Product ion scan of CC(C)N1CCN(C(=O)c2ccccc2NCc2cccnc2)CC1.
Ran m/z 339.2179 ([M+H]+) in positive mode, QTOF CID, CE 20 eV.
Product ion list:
MZ = [129.1391, 155.1184, 211.0870, 339.2186]
int = [18, 5, 98, 100]
ann = ["C7H17N2+", "C8H15N2O+", "C13H11N2O+", "C20H27N4O+"]
Collision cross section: 174.7
